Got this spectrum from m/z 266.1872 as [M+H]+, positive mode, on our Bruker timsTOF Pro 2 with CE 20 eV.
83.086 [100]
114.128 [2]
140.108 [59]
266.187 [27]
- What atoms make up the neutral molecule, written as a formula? C14H23N3O2
- Top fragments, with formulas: 140.108 C8H14NO+; 83.086 C6H11+
- How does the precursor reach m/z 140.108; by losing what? C6H10N2O
- Functional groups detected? urea
- 2D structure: CCc1onc(C)c1NC(=O)N(C)CC1CCCC1
- Can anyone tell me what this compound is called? 1-(cyclopentylmethyl)-3-(5-ethyl-3-methyl-1,2-oxazol-4-yl)-1-methylurea
